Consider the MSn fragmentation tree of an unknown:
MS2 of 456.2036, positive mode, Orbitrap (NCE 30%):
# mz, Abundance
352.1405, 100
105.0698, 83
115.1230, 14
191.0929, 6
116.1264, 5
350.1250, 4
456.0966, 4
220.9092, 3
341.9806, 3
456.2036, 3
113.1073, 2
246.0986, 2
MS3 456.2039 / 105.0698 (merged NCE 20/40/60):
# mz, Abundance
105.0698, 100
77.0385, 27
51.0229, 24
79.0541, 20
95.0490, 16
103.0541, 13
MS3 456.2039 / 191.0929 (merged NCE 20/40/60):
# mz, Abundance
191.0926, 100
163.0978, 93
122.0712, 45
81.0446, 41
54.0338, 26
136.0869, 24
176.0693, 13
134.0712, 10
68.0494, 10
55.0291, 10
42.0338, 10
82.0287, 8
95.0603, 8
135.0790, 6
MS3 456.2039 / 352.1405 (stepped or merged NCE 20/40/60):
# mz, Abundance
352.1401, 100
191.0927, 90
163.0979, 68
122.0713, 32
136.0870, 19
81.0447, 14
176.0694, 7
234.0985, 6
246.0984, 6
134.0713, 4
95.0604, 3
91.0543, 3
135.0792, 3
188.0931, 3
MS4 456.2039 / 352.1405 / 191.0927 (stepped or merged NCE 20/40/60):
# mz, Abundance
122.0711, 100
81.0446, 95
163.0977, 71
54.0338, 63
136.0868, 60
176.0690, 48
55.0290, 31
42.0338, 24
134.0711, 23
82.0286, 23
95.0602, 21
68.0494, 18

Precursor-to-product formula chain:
C26H26N5O3+, minus C18H17N5O3 gives C8H9+
C26H26N5O3+, minus C8H8 gives C18H18N5O3+
- Ion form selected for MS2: [M+H]+
- Give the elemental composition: C26H25N5O3
- Canonical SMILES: Cc1c(C)n2c3c(=O)n(CC(=O)c4ccccc4)c(=O)n(C)c3nc2n1C(C)c1ccccc1
